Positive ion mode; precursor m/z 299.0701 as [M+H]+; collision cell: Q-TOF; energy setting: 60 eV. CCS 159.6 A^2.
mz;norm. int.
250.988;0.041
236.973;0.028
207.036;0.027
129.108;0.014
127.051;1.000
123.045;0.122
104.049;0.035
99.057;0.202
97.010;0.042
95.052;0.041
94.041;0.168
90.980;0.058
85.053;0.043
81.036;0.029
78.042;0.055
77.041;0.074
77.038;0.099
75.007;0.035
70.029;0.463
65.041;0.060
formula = C12H14N2O5S
smiles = CS(=O)(=O)c1cccc(OCC(=O)N2CCNC2=O)c1
name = 1-[2-(3-methanesulfonylphenoxy)acetyl]imidazolidin-2-one
